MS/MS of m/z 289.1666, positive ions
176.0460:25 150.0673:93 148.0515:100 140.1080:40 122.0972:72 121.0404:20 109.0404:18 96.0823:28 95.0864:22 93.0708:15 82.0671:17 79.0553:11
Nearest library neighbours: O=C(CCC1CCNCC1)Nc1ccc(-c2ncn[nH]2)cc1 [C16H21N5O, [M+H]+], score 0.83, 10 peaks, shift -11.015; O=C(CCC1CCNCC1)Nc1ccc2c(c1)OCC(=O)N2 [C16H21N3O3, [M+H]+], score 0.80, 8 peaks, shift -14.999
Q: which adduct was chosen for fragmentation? [M+H]+
Formula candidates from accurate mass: C8H20N10S (0.0 ppm), C15H20N4O2 (+2.4 ppm), C15H28OS2 (+4.0 ppm), C9H22F2N4O4 (-5.5 ppm), C12H24N4O2S (-9.3 ppm); 15 CHNOPSFCl formulas within 10 ppm
Which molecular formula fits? C15H20N4O2
Which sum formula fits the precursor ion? C15H21N4O2+
Any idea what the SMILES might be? Cc1noc2ncc(NC(=O)CCC3CCNCC3)cc12
Instrument: Bruker timsTOF Pro 2
Collision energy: 40 eV
CCS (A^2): 177.2
